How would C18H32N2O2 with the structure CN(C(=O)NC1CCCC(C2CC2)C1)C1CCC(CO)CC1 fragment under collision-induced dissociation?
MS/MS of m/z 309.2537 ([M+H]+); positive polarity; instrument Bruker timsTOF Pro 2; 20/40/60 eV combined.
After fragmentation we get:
| Ion m/z | rel. int. | Ion |
| ----- | ----- | ----- |
| 144.139 | 100 | C8H18NO+ |
| 95.086 | 33 | C7H11+ |
| 309.254 | 28 | C18H33N2O2+ |
| 81.070 | 7 | C6H9+ |
| 67.054 | 6 | C5H7+ |
| 197.166 | 4 | C11H21N2O+ |
| 79.054 | 3 | C6H7+ |
| 93.070 | 3 | C7H9+ |
